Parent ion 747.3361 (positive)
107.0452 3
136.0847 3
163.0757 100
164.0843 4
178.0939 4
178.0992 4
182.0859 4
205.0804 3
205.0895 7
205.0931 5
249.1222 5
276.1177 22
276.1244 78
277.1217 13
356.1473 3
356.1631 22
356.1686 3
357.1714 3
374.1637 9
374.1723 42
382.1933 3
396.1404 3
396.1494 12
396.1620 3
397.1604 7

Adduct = [2M+H]+
Neutral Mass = 373.1638
Formula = C19H23N3O5
Fragments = 374.1723 C19H24N3O5+; 249.1222 C13H17N2O3+; 163.0757 C10H11O2+
Rdbe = 10
Smiles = COc1cc(C=CC)ccc1OCC(=O)N(C)CC(=O)Nc1cc(C)on1
Instrument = Bruker timsTOF Pro 2
Collision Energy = 40 eV
Ccs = 267.2
